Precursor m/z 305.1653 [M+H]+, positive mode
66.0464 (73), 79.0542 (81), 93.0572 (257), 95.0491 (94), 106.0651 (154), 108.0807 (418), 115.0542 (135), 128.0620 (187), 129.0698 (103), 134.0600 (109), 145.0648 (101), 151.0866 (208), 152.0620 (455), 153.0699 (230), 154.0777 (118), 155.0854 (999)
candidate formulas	C14H25ClF4 (-0.2 ppm), C20H20N2O (+1.5 ppm), C18H25O2P (-3.9 ppm); 13 CHNOPSFCl formulas within 5 ppm
formula	C20H20N2O
precursor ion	C20H21N2O+
fragments	155.0854 C12H11+, 153.0699 C12H9+, 152.0620 C12H8+, 151.0866 C8H11N2O+, 128.0620 C10H8+, 108.0807 C7H10N+, 106.0651 C7H8N+, 93.0572 C6H7N+
class	Benzenoids > Naphthalenes
smiles	Cc1ccc(N)cc1C(=O)NC(C)c1cccc2ccccc12
instrument	Orbitrap ID-X, MSn scans merged into one pseudo-MS2
collision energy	NCE 15/20/40/60 merged
